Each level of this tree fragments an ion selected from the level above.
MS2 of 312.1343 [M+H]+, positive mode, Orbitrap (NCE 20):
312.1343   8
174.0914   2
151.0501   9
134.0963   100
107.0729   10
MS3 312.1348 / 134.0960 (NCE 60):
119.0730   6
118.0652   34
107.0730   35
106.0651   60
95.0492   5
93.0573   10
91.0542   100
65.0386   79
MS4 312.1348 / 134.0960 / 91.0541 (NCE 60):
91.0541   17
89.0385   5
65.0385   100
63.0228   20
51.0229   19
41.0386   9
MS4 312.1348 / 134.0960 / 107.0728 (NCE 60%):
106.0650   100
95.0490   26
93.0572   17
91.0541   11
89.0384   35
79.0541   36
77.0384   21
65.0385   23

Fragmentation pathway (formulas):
C17H18N3O3+, minus C8H6N2O3 gives C9H12N+, minus C2H5N gives C7H7+
C17H18N3O3+, minus C8H6N2O3 gives C9H12N+, minus C2H3 gives C7H9N+
Q: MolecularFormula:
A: C17H17N3O3
Q: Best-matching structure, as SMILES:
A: Cc1cccc(NC2CCN(c3cccc([N+](=O)[O-])c3)C2=O)c1
